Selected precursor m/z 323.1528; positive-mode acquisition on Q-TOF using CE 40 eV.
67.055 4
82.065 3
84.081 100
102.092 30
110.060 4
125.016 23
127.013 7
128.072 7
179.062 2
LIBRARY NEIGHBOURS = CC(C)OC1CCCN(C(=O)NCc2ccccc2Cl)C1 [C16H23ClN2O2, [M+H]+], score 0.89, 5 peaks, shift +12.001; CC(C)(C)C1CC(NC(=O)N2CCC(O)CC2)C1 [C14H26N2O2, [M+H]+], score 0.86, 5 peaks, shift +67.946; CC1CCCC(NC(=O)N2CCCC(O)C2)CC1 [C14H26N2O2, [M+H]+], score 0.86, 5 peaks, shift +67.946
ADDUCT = [M+H]+
FORMULA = C17H23ClN2O2
FRAGMENTS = 128.072 C6H10NO2+, 125.016 C7H6Cl+, 102.092 C5H12NO+, 84.081 C5H10N+, 67.055 C5H7+
DIAGNOSTIC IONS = 125.016 = chlorobenzyl; 84.081 = tetrahydropyridinium (piperidine type)
SMILES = O=C(NC1CCC(c2cccc(Cl)c2)C1)N1CCC(O)CC1
